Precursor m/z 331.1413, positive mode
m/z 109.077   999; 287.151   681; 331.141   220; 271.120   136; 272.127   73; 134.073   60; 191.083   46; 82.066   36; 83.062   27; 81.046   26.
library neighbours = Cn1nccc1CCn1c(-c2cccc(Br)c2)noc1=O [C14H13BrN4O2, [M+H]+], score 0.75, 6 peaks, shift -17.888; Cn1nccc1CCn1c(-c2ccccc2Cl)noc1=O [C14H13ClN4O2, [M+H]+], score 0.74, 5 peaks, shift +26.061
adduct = [M+H]+
formula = C16H18N4O4
smiles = o1nc(-c2ccc(OC)c(OC)c2)n(CCc2ccnn2C)c1=O
instrument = Bruker timsTOF Pro 2
collision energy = stepped 20/40/60 eV
ccs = 180.9
